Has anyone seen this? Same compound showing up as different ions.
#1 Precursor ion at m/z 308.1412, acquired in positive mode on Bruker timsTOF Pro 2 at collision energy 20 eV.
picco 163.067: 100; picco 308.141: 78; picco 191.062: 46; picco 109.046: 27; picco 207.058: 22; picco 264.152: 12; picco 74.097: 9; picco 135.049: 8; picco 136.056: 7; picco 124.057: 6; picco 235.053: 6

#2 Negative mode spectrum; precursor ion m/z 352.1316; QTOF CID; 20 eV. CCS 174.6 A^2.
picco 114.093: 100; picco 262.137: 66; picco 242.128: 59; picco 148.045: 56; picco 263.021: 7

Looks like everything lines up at 307.1339 from 308.1412 as [M+H]+; 307.1334 from 352.1316 as [M+HCOO]- neutral.
{"formula": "C15H18FN3O3", "fragments": "from the [M+H]+ precursor, 264.152 C14H19FN3O+; 207.058 C10H8FN2O2+; 191.062 C10H8FN2O+; 163.067 C9H8FN2+; 109.046 C7H6F+", "smiles": "CCN(CC)C(=O)Cn1c(Cc2ccc(F)cc2)noc1=O"}
